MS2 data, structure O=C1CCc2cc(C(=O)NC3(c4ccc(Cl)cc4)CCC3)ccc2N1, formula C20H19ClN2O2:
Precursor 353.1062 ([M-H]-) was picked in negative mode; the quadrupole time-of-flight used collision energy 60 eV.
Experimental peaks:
big peaks (above 30% of base peak)	146.0614 [C9H8NO-]
mid-size peaks (5-30%)	144.0445 [C9H6NO-], 145.0531, 188.0736
small peaks (below 5%)	116.0507 [C8H6N-]
